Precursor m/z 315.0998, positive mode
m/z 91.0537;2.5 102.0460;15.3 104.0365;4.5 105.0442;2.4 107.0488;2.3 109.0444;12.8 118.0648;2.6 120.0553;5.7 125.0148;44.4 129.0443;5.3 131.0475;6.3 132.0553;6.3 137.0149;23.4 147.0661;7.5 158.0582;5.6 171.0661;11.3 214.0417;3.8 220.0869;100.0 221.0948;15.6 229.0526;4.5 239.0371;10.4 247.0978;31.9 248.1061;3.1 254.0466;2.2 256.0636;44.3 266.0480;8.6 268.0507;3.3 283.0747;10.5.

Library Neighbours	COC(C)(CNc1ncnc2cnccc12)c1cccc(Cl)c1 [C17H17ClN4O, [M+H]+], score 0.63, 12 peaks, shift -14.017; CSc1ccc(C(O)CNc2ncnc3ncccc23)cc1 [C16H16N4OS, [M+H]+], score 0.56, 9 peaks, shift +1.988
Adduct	[M+H]+
Candidate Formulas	C16H23ClS2 (-1.4 ppm), C9H12ClFN10 (+2.0 ppm), C11H20F2N2O2S2 (-2.9 ppm), C16H15ClN4O (-2.9 ppm), C8H17Cl2FN8 (-3.8 ppm); 33 CHNOPSFCl formulas within 5 ppm
Formula	C16H15ClN4O
Groups	methoxy; benzene ring; pyridine; pyrimidine; aryl chloride
Smiles	COC(CNc1ncnc2ncccc12)c1ccccc1Cl
Instrument	Orbitrap ID-X
Collision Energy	NCE 60
